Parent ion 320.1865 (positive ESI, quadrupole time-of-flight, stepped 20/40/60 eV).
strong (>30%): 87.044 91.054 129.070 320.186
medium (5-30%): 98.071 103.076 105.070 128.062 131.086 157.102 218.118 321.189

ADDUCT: [M+H]+
NEUTRAL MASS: 319.1784
CANDIDATE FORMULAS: C19H21N5 (-1.5 ppm), C18H25NO4 (+2.7 ppm), C12H26N5O3P (+5.9 ppm), C11H22FN7O3 (+7.5 ppm), C15H29NO4S (-7.9 ppm); 19 CHNOPSFCl formulas within 10 ppm
FORMULA: C18H25NO4
FRAGMENTS: 129.070 C10H9+; 105.070 C8H9+; 98.071 C6H10O+; 91.054 C7H7+; 87.044 C4H7O2+
GROUPS: amide; benzene ring
SMILES: O=C(CC1OCCCO1)NCC1(c2ccccc2)CCOCC1
NAME: 2-(1,3-dioxan-2-yl)-N-[(4-phenyloxan-4-yl)methyl]acetamide
